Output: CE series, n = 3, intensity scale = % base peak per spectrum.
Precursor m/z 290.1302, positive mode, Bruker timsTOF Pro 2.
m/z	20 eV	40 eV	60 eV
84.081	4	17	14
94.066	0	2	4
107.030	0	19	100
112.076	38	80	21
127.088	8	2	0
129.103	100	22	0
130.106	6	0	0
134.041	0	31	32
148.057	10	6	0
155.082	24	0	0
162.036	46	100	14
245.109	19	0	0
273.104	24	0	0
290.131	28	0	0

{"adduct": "[M+H]+", "fragments": "273.104 C15H14FN2O2+, 245.109 C14H14FN2O+, 162.036 C9H5FNO+, 155.082 C7H11N2O2+, 134.041 C8H5FN+, 129.103 C6H13N2O+, 112.076 C6H10NO+, 84.081 C5H10N+", "formula": "C15H16FN3O2", "smiles": "NC(=O)C1CCN(C(=O)c2cc3c(F)cccc3[nH]2)CC1"}
